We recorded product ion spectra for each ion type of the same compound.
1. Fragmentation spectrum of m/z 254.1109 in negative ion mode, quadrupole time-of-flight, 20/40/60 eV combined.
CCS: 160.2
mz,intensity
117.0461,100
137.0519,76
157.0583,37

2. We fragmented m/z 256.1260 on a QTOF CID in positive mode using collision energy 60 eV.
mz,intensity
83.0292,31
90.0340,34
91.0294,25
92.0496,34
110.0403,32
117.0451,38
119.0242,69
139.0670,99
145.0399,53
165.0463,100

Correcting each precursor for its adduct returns 255.1182 from 254.1109 as [M-H]-; 255.1187 from 256.1260 as [M+H]+.
Formula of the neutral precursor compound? C12H15F2N3O
Annotated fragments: from the [M-H]- precursor, 157.0583 C7H7F2N2-; 137.0519 C7H6FN2-; 117.0461 C7H5N2-
Structure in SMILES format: Cc1cc(NC(=O)NC2CC2C)cnc1C(F)F
